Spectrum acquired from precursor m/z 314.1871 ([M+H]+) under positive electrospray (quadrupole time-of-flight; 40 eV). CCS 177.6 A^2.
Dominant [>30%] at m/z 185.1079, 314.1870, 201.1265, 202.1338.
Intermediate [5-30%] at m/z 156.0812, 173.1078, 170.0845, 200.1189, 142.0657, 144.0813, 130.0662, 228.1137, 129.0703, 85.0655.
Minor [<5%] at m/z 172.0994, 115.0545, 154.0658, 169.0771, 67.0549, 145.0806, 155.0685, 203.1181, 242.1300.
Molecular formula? C18H23N3O2. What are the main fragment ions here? 202.1338 C12H16N3+; 185.1079 C12H13N2+; 156.0812 C11H10N+. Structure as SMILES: CN(C)c1cc(CNC(=O)C2CCCOC2)c2ccccc2n1. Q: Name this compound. N-{[2-(dimethylamino)quinolin-4-yl]methyl}oxane-3-carboxamide.
